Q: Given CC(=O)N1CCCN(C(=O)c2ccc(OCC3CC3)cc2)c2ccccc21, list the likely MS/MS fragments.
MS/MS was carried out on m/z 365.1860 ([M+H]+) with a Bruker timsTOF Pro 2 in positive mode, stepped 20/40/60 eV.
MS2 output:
s > 30 % | 121.029 [C7H5O2+],175.076 [C11H11O2+]
m 5–30 % | 93.034 [C6H5O+]
w ≤ 5 % | 365.186 [C22H25N2O3+]
